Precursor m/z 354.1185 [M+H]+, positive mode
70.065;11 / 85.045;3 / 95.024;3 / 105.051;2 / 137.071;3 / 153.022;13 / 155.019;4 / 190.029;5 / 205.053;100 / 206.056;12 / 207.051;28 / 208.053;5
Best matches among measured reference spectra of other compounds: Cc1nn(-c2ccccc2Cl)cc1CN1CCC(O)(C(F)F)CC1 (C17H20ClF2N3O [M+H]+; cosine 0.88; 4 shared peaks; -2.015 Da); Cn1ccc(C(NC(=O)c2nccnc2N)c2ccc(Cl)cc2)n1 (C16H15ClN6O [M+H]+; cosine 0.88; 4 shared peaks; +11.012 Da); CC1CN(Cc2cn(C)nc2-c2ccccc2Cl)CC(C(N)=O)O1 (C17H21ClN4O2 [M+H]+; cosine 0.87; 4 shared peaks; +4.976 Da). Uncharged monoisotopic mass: 353.1106. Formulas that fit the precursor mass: C14H21F2NO5S (+1.1 ppm), C14H19ClF3N3O2 (-1.6 ppm), C17H18ClF2N3O (+1.6 ppm); 83 CHNOPSFCl formulas within 10 ppm. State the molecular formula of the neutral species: C17H18ClF2N3O. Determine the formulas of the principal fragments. 205.053 C11H10ClN2+; 85.045 C5H6F+; 70.065 C4H8N+. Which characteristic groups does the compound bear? amide; benzene ring; pyrrolidine; imidazole; aryl chloride. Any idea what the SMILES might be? O=C(C1CCC(F)(F)C1)N1CCCC1c1nc2cc(Cl)ccc2[nH]1. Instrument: Bruker timsTOF Pro 2. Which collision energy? 40 eV. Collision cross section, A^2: 185.1.
